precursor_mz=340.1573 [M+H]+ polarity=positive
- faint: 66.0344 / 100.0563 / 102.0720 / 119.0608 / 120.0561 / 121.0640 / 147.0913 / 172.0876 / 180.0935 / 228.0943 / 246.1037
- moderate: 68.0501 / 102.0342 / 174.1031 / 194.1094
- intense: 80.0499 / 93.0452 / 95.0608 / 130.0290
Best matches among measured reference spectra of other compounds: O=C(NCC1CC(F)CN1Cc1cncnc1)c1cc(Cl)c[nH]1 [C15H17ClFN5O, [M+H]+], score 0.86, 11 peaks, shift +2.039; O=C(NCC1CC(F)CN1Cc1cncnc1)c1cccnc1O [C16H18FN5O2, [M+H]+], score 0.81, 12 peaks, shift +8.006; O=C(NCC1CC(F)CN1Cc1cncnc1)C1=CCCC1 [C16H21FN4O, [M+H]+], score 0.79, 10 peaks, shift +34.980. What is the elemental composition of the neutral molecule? C18H18FN5O. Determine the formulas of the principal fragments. 194.1094 C10H13FN3+, 174.1031 C10H12N3+, 130.0290 C8H4NO+, 102.0342 C7H4N+, 95.0608 C5H7N2+, 93.0452 C5H5N2+, 80.0499 C5H6N+, 68.0501 C4H6N+. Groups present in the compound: amide; tertiary amine; nitrile; benzene ring; pyrrolidine; pyrimidine. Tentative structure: C1(F)CC(CNC(=O)c2cccc(C#N)c2)N(Cc2cncnc2)C1. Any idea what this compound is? 3-cyano-N-{[(2S,4S)-4-fluoro-1-[(pyrimidin-5-yl)methyl]pyrrolidin-2-yl]methyl}benzamide. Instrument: Bruker timsTOF Pro 2. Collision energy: 40 eV. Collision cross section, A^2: 184.4.
